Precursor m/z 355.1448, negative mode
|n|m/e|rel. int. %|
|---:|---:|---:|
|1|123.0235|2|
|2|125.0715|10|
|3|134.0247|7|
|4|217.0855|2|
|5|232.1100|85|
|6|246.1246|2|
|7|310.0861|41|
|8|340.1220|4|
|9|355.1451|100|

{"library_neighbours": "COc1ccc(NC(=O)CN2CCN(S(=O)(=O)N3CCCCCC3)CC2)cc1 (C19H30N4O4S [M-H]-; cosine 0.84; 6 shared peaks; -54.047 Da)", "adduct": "[M-H]-", "formula": "C15H24N4O4S", "precursor_ion": "C15H23N4O4S-", "fragments": "310.0861 C13H16N3O4S-; 232.1100 C12H14N3O2-; 125.0715 C6H9N2O-", "neutral_losses": "C2H7N (dimethylamine or ethylamine) to 310.0861", "rdbe": "6", "smiles": "N1(S(=O)(=O)N(C)C)CCN(CC(=O)Nc2ccc(OC)cc2)CC1", "instrument": "Bruker timsTOF Pro 2", "collision_energy": "20 eV", "ccs": "183.5"}
